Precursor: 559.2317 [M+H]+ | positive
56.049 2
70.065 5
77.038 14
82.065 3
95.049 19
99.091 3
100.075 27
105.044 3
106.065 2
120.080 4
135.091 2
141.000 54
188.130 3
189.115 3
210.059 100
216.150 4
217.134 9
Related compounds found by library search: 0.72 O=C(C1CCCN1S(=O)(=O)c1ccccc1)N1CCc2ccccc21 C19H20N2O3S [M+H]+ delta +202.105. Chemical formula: C26H34N6O6S. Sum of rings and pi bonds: 13. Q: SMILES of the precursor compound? NC(N)=NCCCCC(=O)Nc1ccc(CC(NC(=O)C2CCCN2S(=O)(=O)c2ccccc2)C(=O)O)cc1. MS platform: Orbitrap ID-X. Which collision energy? NCE 60.
